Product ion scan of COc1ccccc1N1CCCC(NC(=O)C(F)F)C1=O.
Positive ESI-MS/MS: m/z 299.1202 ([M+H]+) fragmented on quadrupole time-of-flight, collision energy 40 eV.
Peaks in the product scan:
# minor (up to 5%)
70.066	71.050	110.041	120.045	124.076	130.047	136.076	144.081	146.060
# moderate (5 to 30%)
133.052	148.057	160.076	161.084
# major (over 30%)
176.107
CCS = 163.1
